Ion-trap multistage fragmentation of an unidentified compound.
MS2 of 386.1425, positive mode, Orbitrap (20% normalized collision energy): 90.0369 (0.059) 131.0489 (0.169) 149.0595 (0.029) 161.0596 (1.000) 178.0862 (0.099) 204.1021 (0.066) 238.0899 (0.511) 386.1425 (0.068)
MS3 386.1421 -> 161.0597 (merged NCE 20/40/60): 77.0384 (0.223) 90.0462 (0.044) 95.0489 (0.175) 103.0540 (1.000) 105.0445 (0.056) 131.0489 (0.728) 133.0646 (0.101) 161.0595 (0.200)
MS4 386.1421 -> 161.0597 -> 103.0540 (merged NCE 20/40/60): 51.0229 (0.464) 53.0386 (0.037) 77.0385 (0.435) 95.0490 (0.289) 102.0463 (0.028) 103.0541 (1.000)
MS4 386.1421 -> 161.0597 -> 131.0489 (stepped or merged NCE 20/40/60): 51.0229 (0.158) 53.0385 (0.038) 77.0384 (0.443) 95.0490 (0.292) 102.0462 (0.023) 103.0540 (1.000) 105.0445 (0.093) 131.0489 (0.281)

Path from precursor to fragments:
C21H24NO4S+ -(C11H15NO2S)-> C10H9O2+ -(C2H2O2)-> C8H7+
C21H24NO4S+ -(C11H15NO2S)-> C10H9O2+ -(CH2O)-> C9H7O+
- Precursor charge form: [M+H]+
- Which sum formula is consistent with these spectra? C21H23NO4S
- SMILES: COc1ccccc1CC(=O)N1CCSC(c2ccc3c(c2)OCO3)CC1
